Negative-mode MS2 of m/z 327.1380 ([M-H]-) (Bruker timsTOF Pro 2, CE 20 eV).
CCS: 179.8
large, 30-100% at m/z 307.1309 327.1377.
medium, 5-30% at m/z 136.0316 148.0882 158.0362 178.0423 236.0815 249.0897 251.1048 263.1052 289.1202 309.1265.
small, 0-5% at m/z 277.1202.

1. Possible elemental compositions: C16H17FN6O (+1.5 ppm), C15H27ClF2OS (+4.1 ppm), C20H21FO3 (-6.7 ppm), C16H22F2N2OS (+9.7 ppm); 50 CHNOPSFCl formulas within 10 ppm
2. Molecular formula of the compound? C16H17FN6O
3. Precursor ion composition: C16H16FN6O-
4. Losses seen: H2O (water) to 309.1265; FH (hydrogen fluoride) to 307.1309
5. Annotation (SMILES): N#Cc1cnc(NCC2CCC(c3nc(C4CC4)n[nH]3)O2)c(F)c1
